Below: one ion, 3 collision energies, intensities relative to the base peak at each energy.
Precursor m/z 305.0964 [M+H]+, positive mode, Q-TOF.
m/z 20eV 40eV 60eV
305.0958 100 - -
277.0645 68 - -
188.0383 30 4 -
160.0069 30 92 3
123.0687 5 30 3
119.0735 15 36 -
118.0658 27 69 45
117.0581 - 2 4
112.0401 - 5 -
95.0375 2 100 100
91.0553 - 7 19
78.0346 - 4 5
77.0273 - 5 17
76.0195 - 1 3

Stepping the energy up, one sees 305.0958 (C15H17N2O3S+) lose its lead to 95.0375 (C5H5NO+).
FRAGMENTS	277.0645 C13H13N2O3S+; 188.0383 C7H10NO3S+; 160.0069 C5H6NO3S+; 123.0687 C7H9NO+; 119.0735 C8H9N+; 118.0658 C8H8N+; 95.0375 C5H5NO+; 91.0553 C7H7+
FORMULA	C15H16N2O3S
SMILES	CCOc1ccc(S(=O)(=O)N2CCc3ccccc32)cn1
